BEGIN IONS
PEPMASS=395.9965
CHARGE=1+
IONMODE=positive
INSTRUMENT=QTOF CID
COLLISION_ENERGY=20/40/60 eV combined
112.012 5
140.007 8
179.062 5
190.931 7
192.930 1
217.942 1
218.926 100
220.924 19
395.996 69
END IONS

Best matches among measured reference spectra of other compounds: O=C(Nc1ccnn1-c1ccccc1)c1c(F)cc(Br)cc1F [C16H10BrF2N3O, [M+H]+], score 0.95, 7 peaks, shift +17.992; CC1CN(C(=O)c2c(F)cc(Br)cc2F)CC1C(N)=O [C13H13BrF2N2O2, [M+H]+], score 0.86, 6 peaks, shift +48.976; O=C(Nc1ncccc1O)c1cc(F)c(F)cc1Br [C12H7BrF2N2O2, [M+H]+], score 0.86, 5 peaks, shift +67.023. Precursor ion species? [M+H]+. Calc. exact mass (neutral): 394.9881. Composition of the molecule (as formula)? C16H9BrF3N3O. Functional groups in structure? amide, benzene ring, pyrazole, aryl fluoride, aryl bromide. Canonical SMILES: O=C(Nc1ccnn1-c1cccc(F)c1)c1c(F)cc(Br)cc1F.
